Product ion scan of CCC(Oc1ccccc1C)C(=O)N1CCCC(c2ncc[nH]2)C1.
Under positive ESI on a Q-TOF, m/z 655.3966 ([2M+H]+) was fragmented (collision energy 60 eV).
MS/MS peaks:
MAJOR [> 30 %]:
328.202 / 152.118 / 220.145 / 221.154 / 150.104
MODERATE [5–30 %]:
178.098 / 121.077 / 149.098 / 206.131 / 135.093 / 192.150
Ion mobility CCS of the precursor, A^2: 259.6
